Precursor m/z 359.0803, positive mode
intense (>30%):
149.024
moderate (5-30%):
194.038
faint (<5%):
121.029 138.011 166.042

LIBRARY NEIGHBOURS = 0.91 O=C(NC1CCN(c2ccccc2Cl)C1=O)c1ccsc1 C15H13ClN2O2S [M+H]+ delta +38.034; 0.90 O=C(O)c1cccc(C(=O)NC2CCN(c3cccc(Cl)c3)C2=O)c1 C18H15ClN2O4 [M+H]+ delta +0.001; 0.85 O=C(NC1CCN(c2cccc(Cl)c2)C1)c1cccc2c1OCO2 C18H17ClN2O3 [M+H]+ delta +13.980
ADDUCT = [M+H]+
CANDIDATE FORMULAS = C18H15ClN2O4 (+2.8 ppm), C12H10N10O2S (+6.0 ppm), C18H16Cl2N4 (-6.1 ppm), C7H16ClF4N6O2P (+9.3 ppm); 133 CHNOPSFCl formulas within 10 ppm
FORMULA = C18H15ClN2O4
FRAGMENTS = 194.038 C10H9ClNO+; 149.024 C8H5O3+; 121.029 C7H5O2+
SMILES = O=C(NC1CCN(c2ccc(Cl)cc2)C1=O)c1cccc2c1OCO2
INSTRUMENT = Bruker timsTOF Pro 2
COLLISION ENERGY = 40 eV
